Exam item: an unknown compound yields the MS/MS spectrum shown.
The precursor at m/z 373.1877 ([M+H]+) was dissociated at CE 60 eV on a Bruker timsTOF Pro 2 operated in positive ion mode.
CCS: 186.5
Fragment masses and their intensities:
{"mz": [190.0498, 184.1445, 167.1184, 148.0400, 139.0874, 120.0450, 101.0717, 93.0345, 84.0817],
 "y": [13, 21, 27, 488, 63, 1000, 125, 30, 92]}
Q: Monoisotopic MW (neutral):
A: 372.1798
Q: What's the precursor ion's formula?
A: C19H25N4O4+
Q: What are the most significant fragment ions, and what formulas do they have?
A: 148.0400 C8H6NO2+, 139.0874 C7H11N2O+, 120.0450 C7H6NO+, 101.0717 C4H9N2O+, 84.0817 C5H10N+
Q: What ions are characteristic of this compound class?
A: 84.0817 = tetrahydropyridinium (piperidine type)
Q: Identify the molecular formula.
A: C19H24N4O4
Q: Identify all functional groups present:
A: amide, lactam, urea, benzene ring, piperidine
Q: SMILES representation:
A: O=C1Nc2ccccc2OC1CC(=O)N1CCC(N2CCCNC2=O)CC1
